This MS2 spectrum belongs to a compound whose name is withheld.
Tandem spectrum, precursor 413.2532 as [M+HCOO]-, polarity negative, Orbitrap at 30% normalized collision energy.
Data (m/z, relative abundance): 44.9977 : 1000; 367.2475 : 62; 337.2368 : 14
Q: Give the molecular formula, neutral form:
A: C21H36O5
Q: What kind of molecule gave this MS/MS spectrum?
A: Hydroxysteroids
Q: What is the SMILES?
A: CC12CCC(O)CC1CCC1C2C(O)CC2(C)C1CCC2(O)C(O)CO
Q: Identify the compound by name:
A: Cortol
